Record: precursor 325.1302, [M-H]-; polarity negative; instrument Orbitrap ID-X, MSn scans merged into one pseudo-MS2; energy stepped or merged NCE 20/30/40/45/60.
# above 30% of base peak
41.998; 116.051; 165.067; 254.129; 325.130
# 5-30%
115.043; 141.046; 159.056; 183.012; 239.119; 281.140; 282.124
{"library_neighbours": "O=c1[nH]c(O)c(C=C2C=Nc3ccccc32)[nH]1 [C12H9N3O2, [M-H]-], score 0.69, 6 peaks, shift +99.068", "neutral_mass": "326.1379", "candidate_formulas": "C17H18N4O3 (-1.3 ppm), C12H19ClN8O (+1.4 ppm), C12H18F4N4O2 (+2.7 ppm), C14H27FO3S2 (-3.3 ppm), C10H18N10OS (-3.4 ppm); 25 CHNOPSFCl formulas within 5 ppm", "formula": "C17H18N4O3", "precursor_ion": "C17H17N4O3-", "neutral_losses": "CHNO (isocyanic acid) to 282.124", "groups": "amide, imide, urea, benzene ring, indole", "smiles": "O=C1NC(=O)C2(CCCCC2NC(=O)c2cc3ccccc3[nH]2)N1"}
